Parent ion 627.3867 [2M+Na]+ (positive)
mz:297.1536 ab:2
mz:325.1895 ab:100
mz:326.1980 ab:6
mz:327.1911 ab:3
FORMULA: C18H26N2O2
FRAGMENTS: 325.1895 C18H26N2NaO2+
SMILES: O=C(c1ccc(NCC2CCC2)cc1)N1CCC(CO)CC1
INSTRUMENT: Bruker timsTOF Pro 2
COLLISION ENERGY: 60 eV
CCS: 273.4
